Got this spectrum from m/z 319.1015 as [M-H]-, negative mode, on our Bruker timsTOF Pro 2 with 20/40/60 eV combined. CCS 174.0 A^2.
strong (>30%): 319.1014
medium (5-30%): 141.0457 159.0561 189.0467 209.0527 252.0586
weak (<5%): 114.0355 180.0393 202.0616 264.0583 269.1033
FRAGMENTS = 252.0586 C11H8F2N3O2-; 209.0527 C10H7F2N2O-; 141.0457 C9H5N2-
FORMULA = C15H14F2N4O2
RDBE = 10
GROUPS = amide, nitrile, benzene ring, pyrazole
SMILES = c1(-c2cccc(OC(F)F)c2)n[nH]cc1C(=O)NCC(C)C#N
